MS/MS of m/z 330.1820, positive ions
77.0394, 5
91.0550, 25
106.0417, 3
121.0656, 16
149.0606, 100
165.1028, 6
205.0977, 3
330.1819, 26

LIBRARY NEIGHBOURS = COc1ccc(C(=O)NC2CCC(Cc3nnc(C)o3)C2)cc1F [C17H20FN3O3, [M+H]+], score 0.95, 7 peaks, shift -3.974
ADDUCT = [M+H]+
FORMULA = C18H23N3O3
FRAGMENTS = 165.1028 C9H13N2O+, 149.0606 C9H9O2+, 121.0656 C8H9O+, 91.0550 C7H7+, 77.0394 C6H5+
SMILES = C1C(Cc2nnc(C)o2)CCC1NC(=O)c1ccc(C)c(OC)c1
INSTRUMENT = Bruker timsTOF Pro 2
COLLISION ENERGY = 20/40/60 eV combined
CCS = 178.3
